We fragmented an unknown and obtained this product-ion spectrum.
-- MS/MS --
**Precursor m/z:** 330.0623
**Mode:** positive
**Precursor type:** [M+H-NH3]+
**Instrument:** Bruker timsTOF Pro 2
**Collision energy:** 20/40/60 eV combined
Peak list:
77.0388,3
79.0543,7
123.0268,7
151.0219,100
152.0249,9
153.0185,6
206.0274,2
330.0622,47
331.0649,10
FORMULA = C17H18N2O2S2
NAME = 2-{4H,5H,6H-cyclopenta[b]thiophene-2-amido}-4,5,6,7-tetrahydro-1-benzothiophene-3-carboxamide
SMILES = NC(=O)c1c(NC(=O)c2cc3c(s2)CCC3)sc2c1CCCC2
